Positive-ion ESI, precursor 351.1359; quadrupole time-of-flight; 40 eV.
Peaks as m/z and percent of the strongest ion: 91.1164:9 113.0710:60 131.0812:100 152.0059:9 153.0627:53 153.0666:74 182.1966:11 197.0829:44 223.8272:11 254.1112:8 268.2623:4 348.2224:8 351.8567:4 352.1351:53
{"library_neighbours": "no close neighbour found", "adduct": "[M+Na]+", "neutral_mass": "328.1457", "candidate_formulas": "C23H20O2 (+1.1 ppm), C10H19F3N6O3 (-1.2 ppm), C13H29O5PS (-2.0 ppm), C11H23F2N4O3P (-2.8 ppm), C15H24N2O4S (+3.1 ppm); 51 CHNOPSFCl formulas within 10 ppm", "formula": "C15H24N2O4S", "fragments": "153.0627 C5H10N2NaO2+; 131.0812 C5H11N2O2+; 113.0710 C5H9N2O+", "rdbe": "5", "groups": "sulfone; alcohol; urea; benzene ring", "smiles": "CC(C)(C)c1ccc(S(=O)(=O)CCNC(=O)NCCO)cc1"}
